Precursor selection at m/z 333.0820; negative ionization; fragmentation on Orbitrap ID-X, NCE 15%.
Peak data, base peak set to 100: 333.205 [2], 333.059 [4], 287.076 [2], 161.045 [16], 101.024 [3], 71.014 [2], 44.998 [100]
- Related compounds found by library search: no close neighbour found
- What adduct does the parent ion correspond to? [M+HCOO]-
- Which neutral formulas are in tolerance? C12H16O8 (-2.5 ppm), C8H21ClN4OS2 (-2.5 ppm), C8H12F4N4O3 (-2.6 ppm), C11H19F3OS2 (+3.0 ppm), C9H22ClN2O2PS (+3.4 ppm); 21 CHNOPSFCl formulas within 5 ppm
- What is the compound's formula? C12H16O8
- Assigned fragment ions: 161.045 C6H9O5-; 101.024 C4H5O3-; 44.998 CHO2-
- Structural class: Organooxygen compounds / Carbohydrates and carbohydrate conjugates
- Can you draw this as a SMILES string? Cc1occc(=O)c1OC1OC(CO)C(O)C(O)C1O
- State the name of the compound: Dianthoside
